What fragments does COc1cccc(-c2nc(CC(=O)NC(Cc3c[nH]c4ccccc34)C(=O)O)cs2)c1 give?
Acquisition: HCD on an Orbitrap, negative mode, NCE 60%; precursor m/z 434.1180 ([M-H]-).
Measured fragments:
41.9979,3.1;72.0083,11.5;74.0240,59.2;116.0496,100.0;130.0652,2.8
142.0651,30.8;159.0915,13.1;186.0546,3.3;203.0810,19.3
